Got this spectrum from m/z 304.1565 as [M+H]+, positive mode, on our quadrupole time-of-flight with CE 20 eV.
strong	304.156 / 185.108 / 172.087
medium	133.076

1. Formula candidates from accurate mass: C18H17N5 (+2.7 ppm), C13H23FN3O2P (-6.5 ppm), C8H23FN5O4P (+6.8 ppm), C16H27Cl2N (-9.3 ppm); 22 CHNOPSFCl formulas within 10 ppm
2. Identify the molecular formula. C18H17N5
3. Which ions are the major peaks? 185.108 C12H13N2+; 172.087 C10H10N3+; 133.076 C8H9N2+
4. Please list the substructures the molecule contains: nitrile, benzene ring, pyridine, pyrrolidine, imidazole
5. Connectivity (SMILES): Cc1ccc2[nH]c(C3CCCN3c3ccc(C#N)cn3)nc2c1
